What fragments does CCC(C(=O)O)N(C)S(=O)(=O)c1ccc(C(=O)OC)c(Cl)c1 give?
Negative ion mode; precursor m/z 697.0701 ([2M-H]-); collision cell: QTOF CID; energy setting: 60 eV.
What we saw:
105.0339 / 6 [C7H5O-], 111.0002 / 14 [C6H4Cl-], 141.0108 / 27 [C7H6ClO-], 141.0178 / 3, 169.0067 / 20 [C8H6ClO2-], 185.0012 / 85, 198.0327 / 45, 232.9684 / 100 [C8H6ClO4S-], 261.9952 / 58 [C9H9ClNO4S-]
CCS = 236.2
